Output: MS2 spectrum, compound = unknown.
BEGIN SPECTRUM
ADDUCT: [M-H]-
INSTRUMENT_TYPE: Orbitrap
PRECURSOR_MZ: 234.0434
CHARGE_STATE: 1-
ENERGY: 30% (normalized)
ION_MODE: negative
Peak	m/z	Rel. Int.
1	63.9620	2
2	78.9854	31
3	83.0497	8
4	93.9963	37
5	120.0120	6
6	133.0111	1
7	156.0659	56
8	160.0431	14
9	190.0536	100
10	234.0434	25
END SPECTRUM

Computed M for [M-H]-: 234.0434 + 1.0073 = 235.0507
Candidate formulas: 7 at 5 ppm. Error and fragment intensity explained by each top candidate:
C10H10N3O2P -1.6 ppm, 42%
C11H10ClN3O -2.4 ppm, 3%
C8H13NO5S -3.3 ppm, 100%
C6H7F2N5O3 -4.3 ppm, 47%
Only C8H13NO5S explains m/z 156.0659, assigning it to C7H10NO3-; C6H7F2N5O3 does not.
In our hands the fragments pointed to C8H13NO5S: -3.3 ppm, RDBE 3.
Candidate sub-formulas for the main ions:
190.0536 C7H12NO3S-, loss of carbon dioxide (CO2)
160.0431 C6H10NO2S-, loss of C2H2O3
156.0659 C7H10NO3-, loss of CH2O2S
120.0120 C3H6NO2S-, loss of C5H6O3
93.9963 CH4NO2S-, loss of C7H8O3
83.0497 C5H7O-, loss of C3H5NO4S
78.9854 CH3O2S-, loss of C7H9NO3
Verdict: CS(=O)(=O)N1CC2COCC2(C(=O)O)C1 (formula C8H13NO5S).
Other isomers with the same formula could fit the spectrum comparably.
